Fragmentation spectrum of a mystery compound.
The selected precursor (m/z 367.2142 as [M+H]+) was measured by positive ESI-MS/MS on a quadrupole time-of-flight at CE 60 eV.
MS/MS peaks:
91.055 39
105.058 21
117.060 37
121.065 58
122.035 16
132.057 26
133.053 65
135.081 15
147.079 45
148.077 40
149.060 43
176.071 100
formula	C21H26N4O2
smiles	COc1ccc2c(c1)CN(C(=O)Nc1ccncn1)C(C1CCCCC1)C2
name	3-cyclohexyl-7-methoxy-N-(pyrimidin-4-yl)-1,2,3,4-tetrahydroisoquinoline-2-carboxamide
